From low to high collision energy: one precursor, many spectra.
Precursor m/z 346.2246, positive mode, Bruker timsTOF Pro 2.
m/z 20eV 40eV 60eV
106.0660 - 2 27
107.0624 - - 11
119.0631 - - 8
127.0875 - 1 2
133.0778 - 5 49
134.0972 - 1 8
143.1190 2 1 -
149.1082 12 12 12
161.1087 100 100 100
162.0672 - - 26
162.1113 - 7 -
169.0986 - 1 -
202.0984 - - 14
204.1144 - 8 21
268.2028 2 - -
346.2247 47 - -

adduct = [M+H]+
fragments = 204.1144 C11H14N3O+, 202.0984 C11H12N3O+, 162.0672 C8H8N3O+, 161.1087 C10H13N2+, 149.1082 C9H13N2+, 133.0778 C8H9N2+, 107.0624 C6H7N2+, 106.0660 C7H8N+
formula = C18H27N5O2
name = 3-(1-acetylpiperidin-4-yl)-1-{[6-(pyrrolidin-1-yl)pyridin-3-yl]methyl}urea
smiles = CC(=O)N1CCC(NC(=O)NCc2ccc(N3CCCC3)nc2)CC1
